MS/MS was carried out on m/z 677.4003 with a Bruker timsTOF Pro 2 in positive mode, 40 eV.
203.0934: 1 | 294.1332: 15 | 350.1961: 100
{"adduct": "[2M+Na]+", "formula": "C18H25N5O", "precursor_ion": "C36H50N10NaO2+", "smiles": "CN(C(=O)NCc1ncnn1C(C)(C)C)C1CCc2ccccc21", "name": "1-[(1-tert-butyl-1H-1,2,4-triazol-5-yl)methyl]-3-(2,3-dihydro-1H-inden-1-yl)-3-methylurea"}
